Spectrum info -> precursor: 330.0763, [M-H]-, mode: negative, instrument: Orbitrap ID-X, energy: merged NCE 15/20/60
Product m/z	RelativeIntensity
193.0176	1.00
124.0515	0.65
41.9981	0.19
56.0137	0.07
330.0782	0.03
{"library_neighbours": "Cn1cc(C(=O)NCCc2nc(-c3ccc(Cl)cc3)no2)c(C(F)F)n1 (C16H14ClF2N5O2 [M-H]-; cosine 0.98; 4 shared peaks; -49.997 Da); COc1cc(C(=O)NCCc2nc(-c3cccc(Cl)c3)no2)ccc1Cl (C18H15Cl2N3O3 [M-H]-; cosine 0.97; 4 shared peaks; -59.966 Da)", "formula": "C15H14ClN5O2", "smiles": "Cn1nccc1C(=O)NCCc1nc(-c2cccc(Cl)c2)no1"}
